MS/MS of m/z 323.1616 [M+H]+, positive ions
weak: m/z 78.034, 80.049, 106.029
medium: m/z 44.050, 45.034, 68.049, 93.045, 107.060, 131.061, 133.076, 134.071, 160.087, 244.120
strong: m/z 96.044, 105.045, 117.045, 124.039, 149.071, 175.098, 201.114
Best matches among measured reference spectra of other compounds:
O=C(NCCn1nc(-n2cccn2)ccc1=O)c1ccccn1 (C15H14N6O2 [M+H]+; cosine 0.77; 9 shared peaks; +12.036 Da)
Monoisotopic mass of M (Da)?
322.1542
Formulas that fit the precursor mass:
C17H18N6O (+0.4 ppm), C9H19F5N6O (+0.8 ppm), C12H18F4N6 (+4.4 ppm), C16H22N2O5 (+4.5 ppm); 20 CHNOPSFCl formulas within 5 ppm
Based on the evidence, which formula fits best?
C17H18N6O
Main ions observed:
201.114 C11H13N4+; 149.071 C8H9N2O+; 105.045 C6H5N2+
Structure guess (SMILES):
Cc1nc(NCCNC(=O)c2ccccn2)cc(-n2cccc2)n1
MS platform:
Orbitrap ID-X
Collision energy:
NCE 60%
